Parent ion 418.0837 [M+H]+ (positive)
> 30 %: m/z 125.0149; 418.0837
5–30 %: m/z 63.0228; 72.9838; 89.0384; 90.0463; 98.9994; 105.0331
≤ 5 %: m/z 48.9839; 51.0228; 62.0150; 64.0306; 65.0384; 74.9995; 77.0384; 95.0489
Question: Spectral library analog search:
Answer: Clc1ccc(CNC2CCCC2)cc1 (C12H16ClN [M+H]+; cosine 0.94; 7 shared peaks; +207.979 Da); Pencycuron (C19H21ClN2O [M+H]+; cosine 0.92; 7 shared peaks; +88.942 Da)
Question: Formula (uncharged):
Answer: C24H16ClNO4
Question: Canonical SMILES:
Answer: O=C(c1ccccc1)c1cn(Cc2ccc(Cl)cc2)c2cc3c(cc2c1=O)OCO3
Question: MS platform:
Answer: Orbitrap ID-X, MSn scans merged into one pseudo-MS2
Question: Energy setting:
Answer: NCE 20/40/45/60 merged
